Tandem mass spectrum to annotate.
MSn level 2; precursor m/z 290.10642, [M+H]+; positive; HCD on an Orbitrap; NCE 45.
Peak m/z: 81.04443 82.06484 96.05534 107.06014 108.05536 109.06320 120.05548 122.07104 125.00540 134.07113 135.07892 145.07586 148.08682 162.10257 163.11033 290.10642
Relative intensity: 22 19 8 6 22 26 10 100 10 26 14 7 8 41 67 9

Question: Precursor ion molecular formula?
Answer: C15H17ClN3O+
Question: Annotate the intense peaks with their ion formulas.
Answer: 163.11033 C9H13N3+, 162.10257 C9H12N3+, 134.07113 C7H8N3+, 122.07104 C6H8N3+, 109.06320 C5H7N3+
Question: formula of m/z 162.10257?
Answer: C9H12N3+
Question: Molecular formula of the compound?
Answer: C15H16ClN3O
Question: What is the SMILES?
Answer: Clc1ccccc1OC1CCN(c2cnccn2)CC1
